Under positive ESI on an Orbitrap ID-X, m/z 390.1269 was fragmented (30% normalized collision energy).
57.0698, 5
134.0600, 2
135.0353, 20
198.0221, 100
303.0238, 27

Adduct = [M+H]+
Formula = C19H20FN3O3S
Fragments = 303.0238 C14H8FN2O3S+, 135.0353 C7H4FN2+, 57.0698 C4H9+
Diagnostic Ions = 57.0698 = butyl cation
Smiles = CCCCN(C)S(=O)(=O)c1ccccc1-c1nc(-c2ccc(F)cc2)no1
Name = N-BUTYL-2-[3-(4-FLUOROPHENYL)-1,2,4-OXADIAZOL-5-YL]-N-METHYLBENZENE-1-SULFONAMIDE
